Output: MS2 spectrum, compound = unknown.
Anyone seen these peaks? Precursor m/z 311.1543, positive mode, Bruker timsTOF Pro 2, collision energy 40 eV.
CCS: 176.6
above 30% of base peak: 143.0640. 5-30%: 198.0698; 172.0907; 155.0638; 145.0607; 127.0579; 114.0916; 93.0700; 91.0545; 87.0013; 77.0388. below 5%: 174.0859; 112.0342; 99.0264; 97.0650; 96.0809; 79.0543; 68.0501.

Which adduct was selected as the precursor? [M+H]+. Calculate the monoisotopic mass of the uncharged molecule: 310.1463. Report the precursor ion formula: C14H23N4O2S+. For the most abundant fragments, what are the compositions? 198.0698 C8H12N3OS+, 172.0907 C7H14N3S+, 143.0640 C6H11N2S+. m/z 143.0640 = C6H11N2S+. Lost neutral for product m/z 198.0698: C6H11NO. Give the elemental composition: C14H22N4O2S. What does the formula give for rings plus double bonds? 6. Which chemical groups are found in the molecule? urea. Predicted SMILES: CC(C)(C)c1nnc(CNC(=O)NC2CC3CCC2O3)s1.
